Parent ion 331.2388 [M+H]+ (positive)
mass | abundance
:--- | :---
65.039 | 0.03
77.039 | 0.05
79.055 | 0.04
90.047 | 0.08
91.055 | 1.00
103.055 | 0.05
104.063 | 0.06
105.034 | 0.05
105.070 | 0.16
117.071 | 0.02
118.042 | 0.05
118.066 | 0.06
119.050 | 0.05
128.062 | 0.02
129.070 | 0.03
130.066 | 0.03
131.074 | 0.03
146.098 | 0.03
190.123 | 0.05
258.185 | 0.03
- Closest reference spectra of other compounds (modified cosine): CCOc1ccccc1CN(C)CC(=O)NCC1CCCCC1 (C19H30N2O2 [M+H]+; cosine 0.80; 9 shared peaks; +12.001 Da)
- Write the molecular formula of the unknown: C20H30N2O2
- Assign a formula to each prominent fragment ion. 118.066 C8H8N+, 105.070 C8H9+, 104.063 C8H8+, 91.055 C7H7+, 90.047 C7H6+
- Hallmark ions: 105.034 = benzoyl, 91.055 = benzyl/tropylium, 77.039 = phenyl
- Assigned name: ({4-[4-(cyclopentyloxy)piperidine-1-carbonyl]phenyl}methyl)dimethylamine
- Which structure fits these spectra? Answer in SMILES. CN(C)Cc1ccc(C(=O)N2CCC(OC3CCCC3)CC2)cc1
- MS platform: Bruker timsTOF Pro 2
- CE: 60 eV
- Collision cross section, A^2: 201.6
